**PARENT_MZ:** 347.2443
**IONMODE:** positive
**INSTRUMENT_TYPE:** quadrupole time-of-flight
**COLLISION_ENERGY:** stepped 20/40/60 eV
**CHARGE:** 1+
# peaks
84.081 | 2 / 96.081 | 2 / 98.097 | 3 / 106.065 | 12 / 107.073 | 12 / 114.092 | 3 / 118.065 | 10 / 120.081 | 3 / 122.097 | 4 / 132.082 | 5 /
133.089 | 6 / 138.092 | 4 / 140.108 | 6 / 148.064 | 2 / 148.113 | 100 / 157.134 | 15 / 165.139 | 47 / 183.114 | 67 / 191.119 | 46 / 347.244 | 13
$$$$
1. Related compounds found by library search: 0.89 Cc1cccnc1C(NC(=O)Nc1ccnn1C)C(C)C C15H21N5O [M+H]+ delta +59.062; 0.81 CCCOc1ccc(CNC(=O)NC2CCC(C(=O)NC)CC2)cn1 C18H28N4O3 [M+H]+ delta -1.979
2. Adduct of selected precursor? [M+H]+
3. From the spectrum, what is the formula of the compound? C19H30N4O2
4. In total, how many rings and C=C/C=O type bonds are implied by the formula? 7
5. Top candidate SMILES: Cc1cccnc1C(NC(=O)NCC1CN2CCCC2CO1)C(C)C
